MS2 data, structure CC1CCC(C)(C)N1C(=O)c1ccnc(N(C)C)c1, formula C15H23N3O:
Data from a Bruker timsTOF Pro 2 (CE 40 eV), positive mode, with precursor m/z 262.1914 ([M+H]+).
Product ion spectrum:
>30%: 166.099 [C8H12N3O+] 262.192 [C15H24N3O+] | 5-30%: 121.077 [C7H9N2+] 122.085 [C7H10N2+] 123.056 123.092 [C7H11N2+] 136.100 [C8H12N2+] 137.108 164.083 [C8H10N3O+] | <5%: 108.069 [C6H8N2+] 122.048 [C6H6N2O+] 149.072 [C8H9N2O+] 149.108 [C9H13N2+] 178.135 [C10H16N3+] 192.115 [C10H14N3O+]
